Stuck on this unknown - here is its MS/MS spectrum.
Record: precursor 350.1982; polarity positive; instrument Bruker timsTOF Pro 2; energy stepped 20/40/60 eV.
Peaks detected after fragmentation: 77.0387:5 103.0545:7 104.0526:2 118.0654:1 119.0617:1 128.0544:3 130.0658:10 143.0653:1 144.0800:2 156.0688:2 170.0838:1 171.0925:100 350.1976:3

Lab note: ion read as [M+H]+, so M = 350.1982 - 1.0073 = 349.1909 Da.
Q: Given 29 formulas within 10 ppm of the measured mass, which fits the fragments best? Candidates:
C17H24FN5O2 -1.4 ppm, 94%
C20H23N5O +1.9 ppm, 94%
C18H28N3O2P -2.8 ppm, 94%
C19H28ClN3O -3.3 ppm, 94%
C17H27N5OS -7.8 ppm, 94%
Tied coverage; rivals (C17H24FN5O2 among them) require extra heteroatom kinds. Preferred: C20H23N5O, +1.9 ppm, RDBE 12.
Major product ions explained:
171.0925 C11H11N2+, loss of C9H13N3O
130.0658 C9H8N+, loss of C11H16N4O
77.0387 C6H5+, loss of C14H19N5O; phenyl
Assign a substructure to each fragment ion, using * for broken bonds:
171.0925 *Cc1cn(-c2ccccc2)nc1C
77.0387 *c1ccccc1
Taken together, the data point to Cc1nn(-c2ccccc2)cc1CNc1cccnc1N1CCOCC1 (C20H23N5O).
